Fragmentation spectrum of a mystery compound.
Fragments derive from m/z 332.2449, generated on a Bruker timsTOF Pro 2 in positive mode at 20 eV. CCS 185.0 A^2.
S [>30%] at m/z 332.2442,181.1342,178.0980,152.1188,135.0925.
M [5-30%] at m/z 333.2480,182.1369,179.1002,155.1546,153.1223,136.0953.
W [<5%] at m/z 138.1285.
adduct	[M+H]+
formula	C18H29N5O
groups	tertiary amine, urea, piperidine, imidazole
smiles	C=C(C)CN1CCC(NC(=O)NCc2cn3c(n2)CCCC3)CC1
